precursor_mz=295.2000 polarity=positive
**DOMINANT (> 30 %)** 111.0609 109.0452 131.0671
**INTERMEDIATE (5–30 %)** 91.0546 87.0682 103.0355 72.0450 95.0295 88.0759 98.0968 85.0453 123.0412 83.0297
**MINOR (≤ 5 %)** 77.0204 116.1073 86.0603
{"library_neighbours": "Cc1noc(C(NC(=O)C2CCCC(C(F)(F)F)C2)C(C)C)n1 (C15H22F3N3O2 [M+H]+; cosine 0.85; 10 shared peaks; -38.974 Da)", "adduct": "[M+H]+", "candidate_formulas": "C9H23FN8O2 (-0.3 ppm), C11H27ClN6O (-2.6 ppm), C14H25F3N2O (+2.8 ppm), C9H26N8OS (-7.8 ppm), C11H26N4O5 (+8.2 ppm); 13 CHNOPSFCl formulas within 10 ppm", "formula": "C14H25F3N2O", "precursor_ion": "C14H26F3N2O+", "fragments": "131.0671 C7H9F2+, 111.0609 C7H8F+, 109.0452 C7H6F+, 91.0546 C7H7+, 87.0682 C4H9NO+", "name": "N-ethyl-2,2-dimethyl-3-{[3-(trifluoromethyl)cyclohexyl]amino}propanamide", "smiles": "CCNC(=O)C(C)(C)CNC1CCCC(C(F)(F)F)C1", "instrument": "Bruker timsTOF Pro 2", "collision_energy": "60 eV", "ccs": "170.8"}
